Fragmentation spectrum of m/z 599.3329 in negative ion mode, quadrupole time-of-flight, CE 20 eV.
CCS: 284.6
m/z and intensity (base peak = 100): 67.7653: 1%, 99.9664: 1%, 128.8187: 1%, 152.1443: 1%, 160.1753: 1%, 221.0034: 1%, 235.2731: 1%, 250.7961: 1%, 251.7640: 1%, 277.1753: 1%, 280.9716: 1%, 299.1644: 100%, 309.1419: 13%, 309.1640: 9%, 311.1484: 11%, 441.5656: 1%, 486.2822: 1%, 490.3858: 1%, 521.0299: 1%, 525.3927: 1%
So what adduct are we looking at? [2M-H]-
If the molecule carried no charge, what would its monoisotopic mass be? 300.1699
MolecularFormula: C15H20N6O
What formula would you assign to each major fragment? 299.1644 C15H19N6O-
Unsaturation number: 9
Structure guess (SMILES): c1(N(C)C)nnc(CNC(=O)N2Cc3ccccc3C2C)[nH]1
